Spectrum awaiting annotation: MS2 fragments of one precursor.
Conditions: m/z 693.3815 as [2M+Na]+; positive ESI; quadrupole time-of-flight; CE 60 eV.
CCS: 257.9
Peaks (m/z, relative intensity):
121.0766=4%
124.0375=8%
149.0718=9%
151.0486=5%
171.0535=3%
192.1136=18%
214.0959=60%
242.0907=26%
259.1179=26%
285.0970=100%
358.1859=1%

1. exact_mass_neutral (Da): 335.1957
2. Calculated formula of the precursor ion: C32H50N10NaO6+
3. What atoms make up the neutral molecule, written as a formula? C16H25N5O3
4. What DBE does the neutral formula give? 7
5. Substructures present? amide; tertiary amine; urea; pyridine
6. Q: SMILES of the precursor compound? O=C(CN(C)CC(=O)Nc1cccc(C)n1)NC(=O)NC(C)(C)C
7. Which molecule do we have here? 2-({2-[(tert-butylcarbamoyl)amino]-2-oxoethyl}(methyl)amino)-N-(6-methylpyridin-2-yl)acetamide
